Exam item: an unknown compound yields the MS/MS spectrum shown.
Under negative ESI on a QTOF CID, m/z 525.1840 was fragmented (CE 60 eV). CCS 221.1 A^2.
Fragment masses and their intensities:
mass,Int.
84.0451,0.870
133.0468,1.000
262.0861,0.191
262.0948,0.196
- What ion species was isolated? [2M-H]-
- Which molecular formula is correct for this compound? C14H14FNO3
- What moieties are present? carboxylic acid; amide; benzene ring; aryl fluoride
- Output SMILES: O=C(O)C1CC1C(=O)NC1CCc2cc(F)ccc21
